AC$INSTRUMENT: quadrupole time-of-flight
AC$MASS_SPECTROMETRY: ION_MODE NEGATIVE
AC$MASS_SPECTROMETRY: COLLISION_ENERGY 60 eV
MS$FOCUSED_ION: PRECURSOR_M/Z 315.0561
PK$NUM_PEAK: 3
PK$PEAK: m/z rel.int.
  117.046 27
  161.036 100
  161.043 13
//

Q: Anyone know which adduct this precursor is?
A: [M-H]-
Q: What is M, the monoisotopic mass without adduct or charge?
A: 316.0630
Q: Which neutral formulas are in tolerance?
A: C14H12N4O3S (+1.2 ppm), C12H14FN2O5P (+3.0 ppm), C11H11ClF2N6O (-5.4 ppm), C11H22ClO4PS (-9.9 ppm); 77 CHNOPSFCl formulas within 10 ppm
Q: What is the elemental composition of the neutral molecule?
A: C14H12N4O3S
Q: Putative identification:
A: N-{4-[(5-oxo-3-phenyl-4,5-dihydro-1,2,4-oxadiazol-4-yl)methyl]-1,3-thiazol-2-yl}acetamide
Q: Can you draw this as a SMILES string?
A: n1oc(=O)n(Cc2csc(NC(C)=O)n2)c1-c1ccccc1
